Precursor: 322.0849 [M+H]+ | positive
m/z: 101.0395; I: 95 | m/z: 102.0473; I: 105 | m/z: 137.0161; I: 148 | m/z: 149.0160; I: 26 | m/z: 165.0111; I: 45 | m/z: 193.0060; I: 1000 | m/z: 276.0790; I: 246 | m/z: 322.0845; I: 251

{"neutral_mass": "321.0768", "formula": "C16H16ClNO4", "smiles": "Cc1c(C(=O)N2CCC(C)(C(=O)O)C2)oc2c(Cl)cccc12", "instrument": "Bruker timsTOF Pro 2", "collision_energy": "stepped 20/40/60 eV", "ccs": "172.1"}
